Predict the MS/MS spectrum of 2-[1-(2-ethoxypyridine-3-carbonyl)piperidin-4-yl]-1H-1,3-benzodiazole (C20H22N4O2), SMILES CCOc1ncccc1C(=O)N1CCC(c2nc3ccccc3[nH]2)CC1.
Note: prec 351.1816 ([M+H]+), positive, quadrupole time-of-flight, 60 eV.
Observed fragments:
mz = [66.034,67.018,78.034,80.049,94.029,104.050,106.029,119.060,122.024,124.040,148.040,150.055,185.108];
int = [5,2,7,6,62,3,3,2,100,8,3,9,4];
ann = ["C4H4N+","C4H3O+","C5H4N+","C5H6N+","C5H4NO+","C7H6N+","C6H4NO+","C7H7N2+","C6H4NO2+","C6H6NO2+","C8H6NO2+","C8H8NO2+","C12H13N2+"]
